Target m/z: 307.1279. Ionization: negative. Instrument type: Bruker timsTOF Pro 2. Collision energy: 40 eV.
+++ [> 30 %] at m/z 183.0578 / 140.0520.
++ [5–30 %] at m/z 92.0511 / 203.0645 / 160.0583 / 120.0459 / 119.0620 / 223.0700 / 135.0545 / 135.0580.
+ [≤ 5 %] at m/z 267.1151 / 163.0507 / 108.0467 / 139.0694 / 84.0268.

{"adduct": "[M-H]-", "formula": "C13H19F3N2O3", "smiles": "CC1(O)CC(NC(=O)C2CCCN(CC(F)(F)F)C2=O)C1", "name": "2-oxo-N-[(1r,3s)-3-hydroxy-3-methylcyclobutyl]-1-(2,2,2-trifluoroethyl)piperidine-3-carboxamide"}
